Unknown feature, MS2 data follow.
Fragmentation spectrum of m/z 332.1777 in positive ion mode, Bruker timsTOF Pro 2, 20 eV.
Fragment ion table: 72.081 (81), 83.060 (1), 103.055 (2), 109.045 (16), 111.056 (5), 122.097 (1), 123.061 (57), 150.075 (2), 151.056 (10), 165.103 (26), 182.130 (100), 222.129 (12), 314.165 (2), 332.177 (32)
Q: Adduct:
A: [M+H]+
Q: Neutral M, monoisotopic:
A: 331.1696
Q: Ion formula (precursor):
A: C18H23FN3O2+
Q: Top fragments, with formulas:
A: 222.129 C13H17FNO+; 151.056 C9H8FO+; 123.061 C8H8F+; 111.056 C5H7N2O+; 109.045 C7H6F+; 72.081 C4H10N+
Q: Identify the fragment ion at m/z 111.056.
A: C5H7N2O+
Q: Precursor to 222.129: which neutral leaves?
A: C5H6N2O
Q: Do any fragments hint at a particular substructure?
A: 109.045 = fluorobenzyl
Q: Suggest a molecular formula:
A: C18H22FN3O2
Q: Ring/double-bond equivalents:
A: 9
Q: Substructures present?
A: amide; benzene ring; aryl fluoride
Q: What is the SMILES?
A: CC(C)C(NC(=O)CCc1ccc(F)cc1)c1nc(C2CC2)no1
